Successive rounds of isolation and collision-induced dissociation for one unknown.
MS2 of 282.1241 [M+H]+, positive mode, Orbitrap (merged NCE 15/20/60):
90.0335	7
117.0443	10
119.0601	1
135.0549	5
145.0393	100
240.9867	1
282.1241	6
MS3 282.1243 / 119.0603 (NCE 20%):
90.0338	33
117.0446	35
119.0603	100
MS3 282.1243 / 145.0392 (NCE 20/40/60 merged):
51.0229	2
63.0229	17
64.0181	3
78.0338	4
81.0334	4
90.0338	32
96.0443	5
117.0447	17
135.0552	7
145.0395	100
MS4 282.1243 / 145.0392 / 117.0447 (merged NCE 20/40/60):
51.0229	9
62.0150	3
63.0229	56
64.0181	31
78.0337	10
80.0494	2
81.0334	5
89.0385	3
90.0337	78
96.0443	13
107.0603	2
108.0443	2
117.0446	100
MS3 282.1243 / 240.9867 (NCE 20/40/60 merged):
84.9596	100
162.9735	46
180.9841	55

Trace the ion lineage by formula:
C16H16N3O2+, minus C9H9NO2 gives C7H7N2+
C16H16N3O2+, minus C8H11NO gives C8H5N2O+, minus CO gives C7H5N2+
1. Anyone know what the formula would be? C16H15N3O2
2. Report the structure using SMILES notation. n1cc(C(=O)Nc2ccc(C)cc2OC)c2ccccn12
